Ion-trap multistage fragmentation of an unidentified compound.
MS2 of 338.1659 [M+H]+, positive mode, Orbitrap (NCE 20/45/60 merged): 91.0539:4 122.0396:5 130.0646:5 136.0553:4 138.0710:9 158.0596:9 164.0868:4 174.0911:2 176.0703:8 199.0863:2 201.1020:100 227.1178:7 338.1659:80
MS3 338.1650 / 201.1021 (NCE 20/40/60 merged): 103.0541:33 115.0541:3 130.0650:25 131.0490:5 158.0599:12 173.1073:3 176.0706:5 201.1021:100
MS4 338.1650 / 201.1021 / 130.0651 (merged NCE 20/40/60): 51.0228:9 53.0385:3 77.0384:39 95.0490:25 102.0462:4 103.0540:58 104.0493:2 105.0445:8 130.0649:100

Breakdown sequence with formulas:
C20H21FN3O+, minus C8H8FN gives C12H13N2O+, minus C3H5NO gives C9H8N+
Which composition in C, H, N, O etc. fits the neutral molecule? C20H20FN3O. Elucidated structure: Cc1cc(N2CCN(c3ccc(F)cc3)CC2)nc2cc(O)ccc12.
